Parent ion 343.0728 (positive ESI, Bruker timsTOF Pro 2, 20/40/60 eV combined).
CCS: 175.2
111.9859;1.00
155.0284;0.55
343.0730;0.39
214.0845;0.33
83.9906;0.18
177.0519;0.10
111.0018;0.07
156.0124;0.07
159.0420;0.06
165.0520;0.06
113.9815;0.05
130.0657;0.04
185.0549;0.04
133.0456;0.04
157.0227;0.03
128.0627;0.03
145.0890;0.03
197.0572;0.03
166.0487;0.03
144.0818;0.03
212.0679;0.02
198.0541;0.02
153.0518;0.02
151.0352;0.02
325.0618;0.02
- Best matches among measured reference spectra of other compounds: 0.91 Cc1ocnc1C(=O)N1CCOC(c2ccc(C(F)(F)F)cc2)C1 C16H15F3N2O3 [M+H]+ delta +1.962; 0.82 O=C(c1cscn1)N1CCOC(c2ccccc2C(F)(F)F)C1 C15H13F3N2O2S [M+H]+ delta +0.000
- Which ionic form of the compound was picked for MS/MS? [M+H]+
- Exact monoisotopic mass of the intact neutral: 342.0650
- Empirical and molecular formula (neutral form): C15H13F3N2O2S
- Identify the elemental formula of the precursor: C15H14F3N2O2S+
- Give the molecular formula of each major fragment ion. 214.0845 C11H11F3N+; 177.0519 C8H8F3O+; 83.9906 C3H2NS+
- Neutral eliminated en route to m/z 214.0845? C4H3NO2S
- Putative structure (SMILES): C(F)(F)(F)c1ccc(C2CN(C(=O)c3cscn3)CCO2)cc1
- Proper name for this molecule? 4-(1,3-thiazole-4-carbonyl)-2-[4-(trifluoromethyl)phenyl]morpholine
